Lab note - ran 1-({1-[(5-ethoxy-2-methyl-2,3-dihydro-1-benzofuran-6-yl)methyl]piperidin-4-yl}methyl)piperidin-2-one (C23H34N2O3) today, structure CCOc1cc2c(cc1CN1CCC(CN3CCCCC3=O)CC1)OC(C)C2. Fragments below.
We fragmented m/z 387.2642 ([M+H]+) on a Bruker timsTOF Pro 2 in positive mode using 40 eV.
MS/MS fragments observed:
[91.0545:5] (C7H7+)
[121.0654:6] (C8H9O+)
[135.0809:5] (C9H11O+)
[145.1017:6] (C11H13+)
[147.0810:40] (C10H11O+)
[149.0602:11] (C9H9O2+)
[149.0958:5] (C10H13O+)
[163.0758:17] (C10H11O2+)
[163.1122:21] (C11H15O+)
[191.1072:100] (C12H15O2+)
CCS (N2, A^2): 199.0
